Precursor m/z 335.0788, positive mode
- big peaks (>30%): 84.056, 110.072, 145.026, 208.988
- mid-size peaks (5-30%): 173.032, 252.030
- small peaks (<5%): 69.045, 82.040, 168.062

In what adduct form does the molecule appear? [M+H]+. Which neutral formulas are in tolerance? C12H13F3N4O2S (+1.2 ppm), C17H16ClFN2S (+2.5 ppm), C12H19ClN4OS2 (+7.9 ppm), C10H15FN6O2S2 (+10.0 ppm); 100 CHNOPSFCl formulas within 10 ppm. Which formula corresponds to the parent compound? C12H13F3N4O2S. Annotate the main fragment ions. 145.026 C7H4F3+; 110.072 C5H8N3+; 84.056 C3H6N3+. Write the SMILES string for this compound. CC(NS(=O)(=O)c1ccc(C(F)(F)F)cc1)c1nncn1C. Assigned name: N-[1-(4-methyl-4H-1,2,4-triazol-3-yl)ethyl]-4-(trifluoromethyl)benzene-1-sulfonamide. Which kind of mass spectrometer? Bruker timsTOF Pro 2. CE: 40 eV. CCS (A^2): 172.6.
